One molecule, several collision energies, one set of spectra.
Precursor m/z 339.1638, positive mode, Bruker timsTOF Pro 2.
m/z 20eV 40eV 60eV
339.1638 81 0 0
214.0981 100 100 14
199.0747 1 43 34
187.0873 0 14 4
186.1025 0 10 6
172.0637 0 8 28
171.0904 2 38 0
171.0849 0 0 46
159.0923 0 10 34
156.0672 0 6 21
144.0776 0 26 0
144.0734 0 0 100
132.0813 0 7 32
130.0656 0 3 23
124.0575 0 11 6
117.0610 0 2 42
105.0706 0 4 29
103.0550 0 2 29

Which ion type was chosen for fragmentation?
[M+H]+
List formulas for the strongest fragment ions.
171.0904 C11H11N2+; 156.0672 C10H8N2+; 124.0575 C4H8F2NO+
Best-fit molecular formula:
C16H20F2N4O2
Structural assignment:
Cc1ccc(-n2cc(NC(=O)N(CCO)CC(F)F)cn2)c(C)c1
